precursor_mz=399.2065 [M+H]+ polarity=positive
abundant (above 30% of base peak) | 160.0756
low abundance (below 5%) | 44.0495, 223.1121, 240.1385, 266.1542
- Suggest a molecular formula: C26H26N2O2
- Proposed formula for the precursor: C26H27N2O2+
- Structural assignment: CC(NC(=O)C(Cc1ccccc1)Cc1ccccc1)c1ccc2c(c1)CC(=O)N2
- Instrument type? Orbitrap ID-X
- Collision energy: NCE 15%
